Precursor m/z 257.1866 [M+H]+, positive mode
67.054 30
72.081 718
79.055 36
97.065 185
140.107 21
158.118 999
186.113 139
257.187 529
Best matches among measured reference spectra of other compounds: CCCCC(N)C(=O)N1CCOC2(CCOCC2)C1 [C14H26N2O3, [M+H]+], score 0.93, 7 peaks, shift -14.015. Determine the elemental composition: C13H24N2O3. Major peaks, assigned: 186.113 C9H16NO3+; 158.118 C8H16NO2+; 97.065 C6H9O+; 79.055 C6H7+; 72.081 C4H10N+; 67.054 C5H7+. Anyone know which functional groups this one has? amide; primary amine; morpholine. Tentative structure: CC(C)C(N)C(=O)N1CCOC2(CCOCC2)C1. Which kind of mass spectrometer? Bruker timsTOF Pro 2. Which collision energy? 20/40/60 eV combined. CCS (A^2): 163.0.
